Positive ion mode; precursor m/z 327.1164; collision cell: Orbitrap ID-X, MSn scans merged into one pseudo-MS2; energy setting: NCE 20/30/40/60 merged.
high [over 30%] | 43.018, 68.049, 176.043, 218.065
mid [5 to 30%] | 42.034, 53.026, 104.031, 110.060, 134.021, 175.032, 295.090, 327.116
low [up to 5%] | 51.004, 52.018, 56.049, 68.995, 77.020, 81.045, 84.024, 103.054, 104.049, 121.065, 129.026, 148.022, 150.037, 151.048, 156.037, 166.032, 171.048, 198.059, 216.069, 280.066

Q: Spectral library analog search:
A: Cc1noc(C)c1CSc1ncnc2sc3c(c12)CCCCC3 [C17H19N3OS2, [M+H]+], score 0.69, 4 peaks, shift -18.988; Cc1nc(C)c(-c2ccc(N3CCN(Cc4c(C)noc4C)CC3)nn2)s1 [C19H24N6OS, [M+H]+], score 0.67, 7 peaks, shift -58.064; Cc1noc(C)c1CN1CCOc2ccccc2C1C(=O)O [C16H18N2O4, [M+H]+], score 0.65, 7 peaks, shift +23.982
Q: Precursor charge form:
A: [M+H]+
Q: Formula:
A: C13H13F3N6O
Q: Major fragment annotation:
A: 295.090 C12H10F3N6+; 218.065 C7H7F3N5+; 110.060 C6H8NO+; 68.049 C4H6N+; 53.026 C3H3N+; 52.018 C3H2N+; 42.034 C2H4N+
Q: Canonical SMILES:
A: Cc1noc(C)c1CN(C)c1cc(C(F)(F)F)nc2ncnn12
